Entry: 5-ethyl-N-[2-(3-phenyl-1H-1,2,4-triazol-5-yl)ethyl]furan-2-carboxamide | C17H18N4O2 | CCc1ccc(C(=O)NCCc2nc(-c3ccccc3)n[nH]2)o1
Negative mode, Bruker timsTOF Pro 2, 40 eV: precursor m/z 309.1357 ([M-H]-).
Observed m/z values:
95.0494 2 C6H7O-
115.0434 7
130.0656 2
158.0724 100 C9H8N3-
170.0721 6 C10H8N3-
187.0990 4 C10H11N4-
213.0775 14 C11H9N4O-
